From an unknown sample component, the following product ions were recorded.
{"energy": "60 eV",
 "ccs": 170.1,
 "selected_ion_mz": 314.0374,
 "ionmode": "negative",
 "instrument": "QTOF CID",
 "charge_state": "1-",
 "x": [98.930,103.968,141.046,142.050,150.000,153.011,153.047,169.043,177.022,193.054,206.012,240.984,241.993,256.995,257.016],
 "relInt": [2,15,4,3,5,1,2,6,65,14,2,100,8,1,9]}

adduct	[M-H]-
neutral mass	315.0444
precursor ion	C12H13ClN3O3S-
formula	C12H14ClN3O3S
rdbe	7
smiles	Clc1ccc(C(C)C)cc1S(=O)(=O)Nc1nnc(C)o1
